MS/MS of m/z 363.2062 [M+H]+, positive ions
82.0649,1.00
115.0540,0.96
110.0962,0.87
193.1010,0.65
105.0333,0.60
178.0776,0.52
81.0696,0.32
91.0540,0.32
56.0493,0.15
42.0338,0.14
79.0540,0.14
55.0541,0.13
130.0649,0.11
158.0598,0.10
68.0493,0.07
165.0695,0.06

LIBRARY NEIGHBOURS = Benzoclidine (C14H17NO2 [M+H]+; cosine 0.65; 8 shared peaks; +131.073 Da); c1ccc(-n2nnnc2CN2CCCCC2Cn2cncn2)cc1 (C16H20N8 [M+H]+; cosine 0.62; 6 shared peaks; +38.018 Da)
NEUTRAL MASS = 362.1994
CANDIDATE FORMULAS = C23H26N2O2 (-1.4 ppm), C16H31FN4S2 (+4.2 ppm), C11H29F2N6O3P (-4.9 ppm); 21 CHNOPSFCl formulas within 5 ppm
FORMULA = C23H26N2O2
NAME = Solifenacin
SMILES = O=C(OC1CN2CCC1CC2)N1CCc2ccccc2C1c1ccccc1
INSTRUMENT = Orbitrap ID-X
COLLISION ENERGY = NCE 60
